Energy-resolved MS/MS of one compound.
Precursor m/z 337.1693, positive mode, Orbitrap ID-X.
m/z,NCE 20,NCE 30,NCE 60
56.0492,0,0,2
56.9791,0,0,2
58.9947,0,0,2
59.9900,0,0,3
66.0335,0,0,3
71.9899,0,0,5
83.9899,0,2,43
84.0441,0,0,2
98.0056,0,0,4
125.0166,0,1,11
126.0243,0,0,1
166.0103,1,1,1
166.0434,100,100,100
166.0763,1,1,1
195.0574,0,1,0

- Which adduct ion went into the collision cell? [M+H]+
- Elemental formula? C16H24N4O2S
- Structure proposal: c1(CNC2CCOC3(CCOCC3)C2)c(C)nc2sc(C)nn12
